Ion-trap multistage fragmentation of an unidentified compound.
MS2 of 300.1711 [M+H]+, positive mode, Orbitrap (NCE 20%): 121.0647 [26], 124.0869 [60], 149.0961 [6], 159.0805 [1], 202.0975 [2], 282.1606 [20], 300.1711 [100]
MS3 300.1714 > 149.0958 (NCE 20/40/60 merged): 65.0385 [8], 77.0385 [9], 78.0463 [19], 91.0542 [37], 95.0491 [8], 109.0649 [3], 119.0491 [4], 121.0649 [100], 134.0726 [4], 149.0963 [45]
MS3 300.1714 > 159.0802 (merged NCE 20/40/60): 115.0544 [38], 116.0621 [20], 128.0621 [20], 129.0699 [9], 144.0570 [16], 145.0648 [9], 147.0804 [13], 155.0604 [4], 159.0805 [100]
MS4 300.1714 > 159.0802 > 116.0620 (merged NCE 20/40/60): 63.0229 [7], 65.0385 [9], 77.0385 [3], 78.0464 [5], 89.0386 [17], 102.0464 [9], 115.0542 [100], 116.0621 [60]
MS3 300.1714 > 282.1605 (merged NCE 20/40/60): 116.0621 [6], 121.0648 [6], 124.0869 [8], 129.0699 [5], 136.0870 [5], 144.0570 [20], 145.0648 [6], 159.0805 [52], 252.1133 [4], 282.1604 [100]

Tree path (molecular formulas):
C17H22N3O2+ -(C7H9N3O)-> C10H13O+
C17H22N3O2+ -(C6H11N3O)-> C11H11O+ -(C2H3O)-> C9H8+
C17H22N3O2+ -(H2O)-> C17H20N3O+
Question: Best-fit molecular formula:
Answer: C17H21N3O2
Question: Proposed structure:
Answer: COc1ccc(CC(C)C(=O)Nc2cc(C3CC3)[nH]n2)cc1
